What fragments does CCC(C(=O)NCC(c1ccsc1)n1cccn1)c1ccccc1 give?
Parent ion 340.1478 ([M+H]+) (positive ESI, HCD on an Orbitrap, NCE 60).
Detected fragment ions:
Product m/z & Rel. Int. & annotation \\
91.0538 & 999 & C7H7+ \\
93.0569 & 32 &  \\
97.0103 & 21 & C5H5S+ \\
99.0259 & 45 & C5H7S+ \\
119.0851 & 140 & C9H11+ \\
126.0367 & 269 & C6H8NS+ \\
